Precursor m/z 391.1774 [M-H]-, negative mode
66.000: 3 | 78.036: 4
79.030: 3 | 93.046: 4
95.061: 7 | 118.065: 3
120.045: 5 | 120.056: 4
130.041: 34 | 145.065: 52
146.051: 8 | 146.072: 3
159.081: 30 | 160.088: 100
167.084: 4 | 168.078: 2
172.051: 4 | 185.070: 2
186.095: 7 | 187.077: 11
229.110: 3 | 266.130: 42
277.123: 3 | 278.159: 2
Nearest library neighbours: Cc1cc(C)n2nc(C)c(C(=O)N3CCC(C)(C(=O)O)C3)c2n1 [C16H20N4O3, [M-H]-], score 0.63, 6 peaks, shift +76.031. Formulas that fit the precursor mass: C22H24N4O3 (-0.4 ppm), C11H29FN6O6S (-1.7 ppm), C16H25N8O2P (+2.2 ppm); 94 CHNOPSFCl formulas within 10 ppm. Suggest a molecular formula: C22H24N4O3. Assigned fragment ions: 160.088 C9H10N3-; 159.081 C11H11O-; 145.065 C10H9O-. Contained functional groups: carboxylic acid, amide, benzene ring, piperidine, pyrazole, pyrimidine. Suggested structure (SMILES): Cc1cc(C)n2nc(C)c(C(=O)N3CCC(C(=O)O)(c4ccccc4)CC3)c2n1. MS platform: Bruker timsTOF Pro 2. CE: 60 eV. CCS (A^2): 216.8.
